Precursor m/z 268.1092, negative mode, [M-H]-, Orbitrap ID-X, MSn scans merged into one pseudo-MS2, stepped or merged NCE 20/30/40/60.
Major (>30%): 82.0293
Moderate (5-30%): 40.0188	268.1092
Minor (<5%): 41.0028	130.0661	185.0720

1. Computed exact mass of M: 269.1164
2. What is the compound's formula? C15H15N3O2
3. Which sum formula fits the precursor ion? C15H14N3O2-
4. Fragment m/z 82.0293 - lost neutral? C11H10N2O
5. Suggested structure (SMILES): Cc1ccc2[nH]c(C(=O)NCc3cc(C)on3)cc2c1
